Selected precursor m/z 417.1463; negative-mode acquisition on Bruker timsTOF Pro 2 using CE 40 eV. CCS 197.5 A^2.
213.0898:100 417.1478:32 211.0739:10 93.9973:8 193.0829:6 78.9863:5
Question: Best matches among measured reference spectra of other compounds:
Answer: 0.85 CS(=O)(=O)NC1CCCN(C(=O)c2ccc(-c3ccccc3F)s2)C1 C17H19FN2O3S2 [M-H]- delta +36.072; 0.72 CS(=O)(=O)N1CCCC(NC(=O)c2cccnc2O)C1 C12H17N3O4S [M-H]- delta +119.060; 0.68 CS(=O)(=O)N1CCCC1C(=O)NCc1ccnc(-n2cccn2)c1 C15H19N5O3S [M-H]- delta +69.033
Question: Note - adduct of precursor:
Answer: [M-H]-
Question: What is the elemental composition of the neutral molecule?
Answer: C19H25F3N2O3S
Question: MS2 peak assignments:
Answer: 213.0898 C12H12F3-; 211.0739 C12H10F3-; 193.0829 C12H11F2-; 93.9973 CH4NO2S-; 78.9863 CH3O2S-
Question: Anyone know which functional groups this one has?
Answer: amide; sulfonamide; benzene ring; piperidine; trifluoromethyl
Question: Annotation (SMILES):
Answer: CS(=O)(=O)NC1CCCN(C(=O)C2(c3cccc(C(F)(F)F)c3)CCCC2)C1
